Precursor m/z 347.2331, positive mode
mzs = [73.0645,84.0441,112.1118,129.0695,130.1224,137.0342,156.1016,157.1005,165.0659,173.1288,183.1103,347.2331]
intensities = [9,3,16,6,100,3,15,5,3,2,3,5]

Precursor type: [M+H]+. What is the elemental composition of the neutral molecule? C20H30N2O3. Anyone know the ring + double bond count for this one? 7. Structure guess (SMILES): CC1CN(C(=O)NCC2(c3ccccc3)CCOCC2)CC(C)(C)O1. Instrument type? Orbitrap ID-X. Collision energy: 30% (normalized).
